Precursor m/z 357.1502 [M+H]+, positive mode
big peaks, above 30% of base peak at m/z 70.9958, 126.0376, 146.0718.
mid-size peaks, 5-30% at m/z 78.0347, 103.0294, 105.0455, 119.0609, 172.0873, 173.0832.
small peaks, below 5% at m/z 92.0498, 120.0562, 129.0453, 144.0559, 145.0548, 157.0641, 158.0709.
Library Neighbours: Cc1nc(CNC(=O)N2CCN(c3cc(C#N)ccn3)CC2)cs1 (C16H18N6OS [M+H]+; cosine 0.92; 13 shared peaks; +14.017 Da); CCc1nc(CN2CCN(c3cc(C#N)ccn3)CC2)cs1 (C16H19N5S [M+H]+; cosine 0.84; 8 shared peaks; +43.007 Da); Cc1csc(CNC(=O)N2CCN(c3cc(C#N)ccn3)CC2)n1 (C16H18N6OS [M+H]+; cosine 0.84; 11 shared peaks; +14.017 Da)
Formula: C17H20N6OS
Fragments: 146.0718 C8H8N3+; 126.0376 C6H8NS+; 119.0609 C7H7N2+
Groups: nitrile; urea; pyridine; piperazine; thiazole
Name: 4-(3-cyanopyridin-2-yl)-N-[(2-ethyl-1,3-thiazol-4-yl)methyl]piperazine-1-carboxamide
Smiles: c1ccc(C#N)c(N2CCN(C(=O)NCc3csc(CC)n3)CC2)n1
Instrument: Bruker timsTOF Pro 2
Collision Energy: 60 eV
Ccs: 186.2
